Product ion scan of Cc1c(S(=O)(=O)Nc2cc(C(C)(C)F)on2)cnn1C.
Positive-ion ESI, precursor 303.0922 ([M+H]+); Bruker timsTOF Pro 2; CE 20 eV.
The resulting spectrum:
97.076 129 C5H9N2+
107.061 39 C6H7N2+
108.044 49 C6H6NO+
158.040 29
159.023 975
161.018 60 C5H6FN2OS+
176.050 263
177.034 67
187.016 51 C6H7N2O3S+
283.086 999 C11H15N4O3S+
285.082 57 C11H14FN4O2S+
303.092 497 C11H16FN4O3S+
CCS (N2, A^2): 168.0
